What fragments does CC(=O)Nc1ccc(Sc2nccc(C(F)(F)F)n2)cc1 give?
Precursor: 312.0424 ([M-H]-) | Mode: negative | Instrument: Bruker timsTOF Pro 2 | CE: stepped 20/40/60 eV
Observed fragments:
mzs: [115.030, 122.007, 150.002, 165.025, 178.989, 236.044, 238.060, 269.025, 270.032, 280.070, 294.033, 312.043]
intensities: [2, 8, 66, 7, 3, 10, 15, 3, 100, 22, 4, 73]
Collision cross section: 172.0
